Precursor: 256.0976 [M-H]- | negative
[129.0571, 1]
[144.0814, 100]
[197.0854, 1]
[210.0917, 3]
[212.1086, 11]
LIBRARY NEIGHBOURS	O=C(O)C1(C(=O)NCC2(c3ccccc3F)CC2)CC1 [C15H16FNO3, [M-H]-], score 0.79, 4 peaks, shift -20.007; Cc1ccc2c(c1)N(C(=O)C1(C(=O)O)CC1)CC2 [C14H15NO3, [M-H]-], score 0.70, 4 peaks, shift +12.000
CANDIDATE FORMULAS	C15H15NO3 (-1.2 ppm), C6H17FN5O3P (-1.7 ppm), C7H17ClFN5O2 (-2.4 ppm), C8H12FN7O2 (+4.8 ppm), C12H16FNO4 (-5.7 ppm); 20 CHNOPSFCl formulas within 10 ppm
FORMULA	C15H15NO3
SMILES	O=C(O)C1(C(=O)N2CC3(CC3)c3ccccc32)CC1
INSTRUMENT	Bruker timsTOF Pro 2
COLLISION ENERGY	20 eV
CCS	223.7
